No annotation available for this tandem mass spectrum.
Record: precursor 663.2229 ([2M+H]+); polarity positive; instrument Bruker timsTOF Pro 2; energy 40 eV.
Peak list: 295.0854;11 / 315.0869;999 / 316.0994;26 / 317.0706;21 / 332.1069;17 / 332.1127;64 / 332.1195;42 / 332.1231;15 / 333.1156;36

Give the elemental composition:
C18H13N5O2
Report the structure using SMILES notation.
N#Cc1cccc(C(=O)Nc2ccc(-n3ccc(C(N)=O)n3)cc2)c1
